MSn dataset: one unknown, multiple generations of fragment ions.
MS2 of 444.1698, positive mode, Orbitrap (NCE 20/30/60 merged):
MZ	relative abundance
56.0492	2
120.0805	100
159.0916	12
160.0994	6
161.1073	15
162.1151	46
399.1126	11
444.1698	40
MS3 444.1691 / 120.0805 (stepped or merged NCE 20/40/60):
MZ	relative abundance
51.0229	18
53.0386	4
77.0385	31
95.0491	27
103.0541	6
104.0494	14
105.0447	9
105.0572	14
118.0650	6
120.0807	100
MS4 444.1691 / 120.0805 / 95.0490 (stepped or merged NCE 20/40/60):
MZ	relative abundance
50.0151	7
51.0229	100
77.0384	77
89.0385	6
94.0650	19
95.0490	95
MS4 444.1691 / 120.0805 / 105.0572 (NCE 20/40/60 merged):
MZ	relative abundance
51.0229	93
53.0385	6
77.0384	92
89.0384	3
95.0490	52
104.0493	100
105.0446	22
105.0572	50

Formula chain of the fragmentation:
C21H26N5O4S+, minus C13H16N4O4S gives C8H10N+, minus CH3 gives C7H7N+
1. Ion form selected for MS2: [M+H]+
2. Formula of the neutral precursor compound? C21H25N5O4S
3. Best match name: N,N-DIMETHYL-5-{5-METHYL-4-[(4-PHENYLPIPERAZIN-1-YL)SULFONYL]FURAN-2-YL}-1H-PYRAZOLE-4-CARBOXAMIDE
4. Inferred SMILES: Cc1oc(-c2[nH]ncc2C(=O)N(C)C)cc1S(=O)(=O)N1CCN(c2ccccc2)CC1
